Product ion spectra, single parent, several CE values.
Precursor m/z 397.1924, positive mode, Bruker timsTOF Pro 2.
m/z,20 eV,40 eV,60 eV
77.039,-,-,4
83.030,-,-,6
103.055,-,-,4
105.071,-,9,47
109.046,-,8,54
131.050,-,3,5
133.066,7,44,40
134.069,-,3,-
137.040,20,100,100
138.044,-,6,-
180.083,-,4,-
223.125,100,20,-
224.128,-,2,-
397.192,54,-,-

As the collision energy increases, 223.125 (C12H16FN2O+) gives way to 137.040 (C8H6FO+) as the dominant ion.
What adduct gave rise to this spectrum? [M+H]+. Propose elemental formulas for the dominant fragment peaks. 223.125 C12H16FN2O+, 137.040 C8H6FO+, 109.046 C7H6F+. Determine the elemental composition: C23H25FN2O3. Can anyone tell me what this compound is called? 2-(3,4-dihydro-2H-1-benzopyran-4-yl)-1-[4-(3-fluoro-4-methylbenzoyl)piperazin-1-yl]ethan-1-one. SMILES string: Cc1ccc(C(=O)N2CCN(C(=O)CC3CCOc4ccccc43)CC2)cc1F.
